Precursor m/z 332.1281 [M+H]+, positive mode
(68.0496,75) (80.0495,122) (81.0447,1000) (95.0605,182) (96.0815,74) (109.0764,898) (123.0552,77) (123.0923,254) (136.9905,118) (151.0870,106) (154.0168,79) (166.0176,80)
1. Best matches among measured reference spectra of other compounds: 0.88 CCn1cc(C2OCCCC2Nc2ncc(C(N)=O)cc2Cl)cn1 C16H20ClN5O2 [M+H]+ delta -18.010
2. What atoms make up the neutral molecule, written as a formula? C16H18ClN5O
3. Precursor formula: C16H19ClN5O+
4. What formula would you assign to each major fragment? 123.0923 C7H11N2+, 109.0764 C6H9N2+, 95.0605 C5H7N2+, 81.0447 C4H5N2+, 80.0495 C5H6N+
5. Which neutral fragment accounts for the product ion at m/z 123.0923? C9H8ClN3O
6. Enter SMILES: CCn1cc(C2OCCCC2Nc2ncc(C#N)cc2Cl)cn1
7. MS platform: Bruker timsTOF Pro 2
8. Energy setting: 60 eV
9. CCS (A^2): 180.5
